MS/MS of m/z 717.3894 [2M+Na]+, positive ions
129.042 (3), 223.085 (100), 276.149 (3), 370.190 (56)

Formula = C22H25N3O
Smiles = C#CCCCC(=O)Nc1ncccc1CN1CCc2ccccc2CC1
Instrument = Bruker timsTOF Pro 2
Collision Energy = 60 eV
Ccs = 281.4
